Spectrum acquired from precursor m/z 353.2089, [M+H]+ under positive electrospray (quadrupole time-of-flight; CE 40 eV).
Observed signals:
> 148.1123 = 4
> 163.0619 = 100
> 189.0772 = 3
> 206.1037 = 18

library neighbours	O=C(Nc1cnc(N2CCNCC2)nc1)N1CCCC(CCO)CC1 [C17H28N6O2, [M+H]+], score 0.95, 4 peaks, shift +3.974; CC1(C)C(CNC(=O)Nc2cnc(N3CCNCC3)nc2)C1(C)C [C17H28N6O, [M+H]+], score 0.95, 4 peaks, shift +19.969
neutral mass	352.2012
candidate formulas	C19H24N6O (+1.3 ppm), C18H28F4O2 (-2.6 ppm), C21H30F2S (-5.7 ppm), C23H28O3 (-6.3 ppm), C19H29FN2OS (+9.0 ppm); 37 CHNOPSFCl formulas within 10 ppm
formula	C19H24N6O
fragments	206.1037 C9H12N5O+, 163.0619 C7H7N4O+, 148.1123 C10H14N+
smiles	Cc1cccc2c1CN(C(=O)Nc1cnc(N3CCNCC3)nc1)CC2
